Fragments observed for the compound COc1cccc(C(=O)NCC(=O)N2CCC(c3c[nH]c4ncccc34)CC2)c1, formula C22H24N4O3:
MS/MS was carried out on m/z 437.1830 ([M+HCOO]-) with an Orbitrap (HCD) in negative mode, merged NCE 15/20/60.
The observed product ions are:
391.177 (100, C22H23N4O3-), 200.119 (30, C12H14N3-), 44.998 (14), 146.061 (10, C9H8NO-), 190.051 (7, C10H8NO3-), 131.037 (6), 143.061 (5, C9H7N2-), 135.031 (4), 147.032 (3, C8H5NO2-), 176.035 (2, C9H6NO3-)
